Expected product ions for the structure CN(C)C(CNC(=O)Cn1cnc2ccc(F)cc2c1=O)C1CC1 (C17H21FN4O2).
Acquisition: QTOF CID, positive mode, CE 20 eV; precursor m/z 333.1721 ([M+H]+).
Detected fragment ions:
above 30% of base peak: m/z 205.042 [C10H6FN2O2+], 288.115 [C15H15FN3O2+], 333.173 [C17H22FN4O2+]
5-30%: m/z 177.047 [C9H6FN2O+]
